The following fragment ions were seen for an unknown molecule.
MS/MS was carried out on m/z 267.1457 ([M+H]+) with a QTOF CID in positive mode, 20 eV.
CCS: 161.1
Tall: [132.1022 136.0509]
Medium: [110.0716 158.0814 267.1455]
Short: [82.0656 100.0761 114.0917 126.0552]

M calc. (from [M+H]+): 267.1457 - 1.0073 = 266.1384 Da
Even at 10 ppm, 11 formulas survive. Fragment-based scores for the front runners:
C12H18N4O3 +2.0 ppm, 100%
C9H19FN4O4 -2.3 ppm, 58%
C10H23N2O4P -4.2 ppm, 98%
C11H23ClN2O3 -4.9 ppm, 82%
Record: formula C12H18N4O3; mass accuracy +2.0 ppm; RDBE 6; chosen by fragment support.
Fragments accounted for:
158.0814 C7H12NO3+, loss of C5H7N3
136.0509 C6H6N3O+, loss of C6H13NO2
132.1022 C6H14NO2+, loss of C6H5N3O
110.0716 C5H8N3+, loss of C7H11NO3
100.0761 C5H10NO+, loss of C7H9N3O2
Bond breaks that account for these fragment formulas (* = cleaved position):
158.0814 *C(=O)N1CC(OC)CC1CO
136.0509 *C(=O)Nc1ccnnc1C
132.1022 *N1CC(OC)CC1CO
110.0716 *Nc1ccnnc1C
ID: COC1CC(CO)N(C(=O)Nc2ccnnc2C)C1  FORMULA: C12H18N4O3
